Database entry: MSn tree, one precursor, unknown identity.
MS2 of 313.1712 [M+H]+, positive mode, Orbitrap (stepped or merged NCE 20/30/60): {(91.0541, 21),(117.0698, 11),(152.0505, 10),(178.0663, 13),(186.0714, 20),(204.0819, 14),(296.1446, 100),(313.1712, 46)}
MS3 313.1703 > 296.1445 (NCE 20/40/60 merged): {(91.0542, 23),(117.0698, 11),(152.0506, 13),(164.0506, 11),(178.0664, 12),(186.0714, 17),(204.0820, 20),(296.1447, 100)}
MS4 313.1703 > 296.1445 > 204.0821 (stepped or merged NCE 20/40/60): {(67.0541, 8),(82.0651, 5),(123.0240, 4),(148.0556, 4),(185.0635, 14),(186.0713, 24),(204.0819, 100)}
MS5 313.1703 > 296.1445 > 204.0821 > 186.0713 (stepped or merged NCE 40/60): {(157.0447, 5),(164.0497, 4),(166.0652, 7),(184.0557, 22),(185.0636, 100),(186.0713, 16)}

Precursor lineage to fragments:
C19H22FN2O+ -(H3N)-> C19H19FNO+ -(C7H8)-> C12H11FNO+ -(H2O)-> C12H9FN+
Question: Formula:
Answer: C19H21FN2O
Question: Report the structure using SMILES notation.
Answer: NC(=O)c1c(F)cccc1N1CCC(Cc2ccccc2)CC1
